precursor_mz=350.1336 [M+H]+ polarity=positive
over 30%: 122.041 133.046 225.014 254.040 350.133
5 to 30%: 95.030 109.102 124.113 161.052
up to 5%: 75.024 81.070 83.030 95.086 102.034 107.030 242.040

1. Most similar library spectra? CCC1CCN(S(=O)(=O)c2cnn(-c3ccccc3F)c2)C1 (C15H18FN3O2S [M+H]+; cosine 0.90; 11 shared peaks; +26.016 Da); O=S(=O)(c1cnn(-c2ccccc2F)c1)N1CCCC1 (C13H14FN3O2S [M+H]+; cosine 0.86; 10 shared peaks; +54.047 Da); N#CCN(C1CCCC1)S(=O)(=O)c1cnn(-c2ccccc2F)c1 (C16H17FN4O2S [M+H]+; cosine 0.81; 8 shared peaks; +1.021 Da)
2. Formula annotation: C17H20FN3O2S
3. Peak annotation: 254.040 C10H9FN3O2S+, 225.014 C9H6FN2O2S+, 161.052 C9H6FN2+, 124.113 C8H14N+, 95.030 C6H4F+
4. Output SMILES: N1(S(=O)(=O)c2cnn(-c3ccccc3F)c2)CCC2(CCCC2)C1
5. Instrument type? Bruker timsTOF Pro 2
6. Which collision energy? stepped 20/40/60 eV
7. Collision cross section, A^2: 180.9
